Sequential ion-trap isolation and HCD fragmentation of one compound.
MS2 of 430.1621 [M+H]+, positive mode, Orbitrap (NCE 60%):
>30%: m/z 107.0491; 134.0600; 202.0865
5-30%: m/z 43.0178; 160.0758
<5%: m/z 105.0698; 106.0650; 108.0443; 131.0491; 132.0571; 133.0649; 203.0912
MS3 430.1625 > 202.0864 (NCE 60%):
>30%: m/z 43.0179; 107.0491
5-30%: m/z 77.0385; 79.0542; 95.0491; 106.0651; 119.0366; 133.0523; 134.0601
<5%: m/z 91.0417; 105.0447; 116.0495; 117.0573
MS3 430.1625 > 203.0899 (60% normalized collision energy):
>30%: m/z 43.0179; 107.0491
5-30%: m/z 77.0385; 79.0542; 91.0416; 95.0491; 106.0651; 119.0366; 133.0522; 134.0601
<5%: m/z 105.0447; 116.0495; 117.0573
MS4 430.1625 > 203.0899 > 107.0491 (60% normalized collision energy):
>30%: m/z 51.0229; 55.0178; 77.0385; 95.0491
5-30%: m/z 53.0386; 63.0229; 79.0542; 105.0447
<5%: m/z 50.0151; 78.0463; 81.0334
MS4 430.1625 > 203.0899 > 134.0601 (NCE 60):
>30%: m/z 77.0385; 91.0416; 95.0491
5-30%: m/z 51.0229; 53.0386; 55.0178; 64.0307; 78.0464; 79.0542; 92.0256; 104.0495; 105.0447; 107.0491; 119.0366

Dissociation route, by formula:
C22H20N7O3+ -(C10H8N6O)-> C12H12NO2+
Which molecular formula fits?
C22H19N7O3
Predicted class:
Organoheterocyclic compounds > Azoles > Oxazoles
Propose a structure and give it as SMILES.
COc1ccccc1-c1nc(Cn2nnc(-c3nc(-c4ccccn4)no3)c2C)c(C)o1
